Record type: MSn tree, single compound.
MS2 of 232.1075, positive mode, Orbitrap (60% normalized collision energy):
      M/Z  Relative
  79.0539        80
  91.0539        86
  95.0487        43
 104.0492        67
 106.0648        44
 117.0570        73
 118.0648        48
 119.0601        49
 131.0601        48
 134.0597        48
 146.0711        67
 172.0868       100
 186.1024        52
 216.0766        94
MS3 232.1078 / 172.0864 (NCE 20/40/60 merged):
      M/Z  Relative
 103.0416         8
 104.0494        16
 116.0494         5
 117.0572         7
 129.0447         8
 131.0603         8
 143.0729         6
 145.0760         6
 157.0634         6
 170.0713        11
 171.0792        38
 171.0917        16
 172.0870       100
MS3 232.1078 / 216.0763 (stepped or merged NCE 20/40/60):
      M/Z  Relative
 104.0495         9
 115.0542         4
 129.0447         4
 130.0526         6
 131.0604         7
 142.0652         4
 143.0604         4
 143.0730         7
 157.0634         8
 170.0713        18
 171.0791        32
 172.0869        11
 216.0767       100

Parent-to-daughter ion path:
C12H14N3O2+, minus C2H4O2 gives C10H10N3+
C12H14N3O2+, minus CH4 gives C11H10N3O2+
Give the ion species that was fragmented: [M+H]+. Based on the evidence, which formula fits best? C12H13N3O2. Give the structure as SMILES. Cc1nn(C)c2nc(C3CC3)cc(C(=O)O)c12.
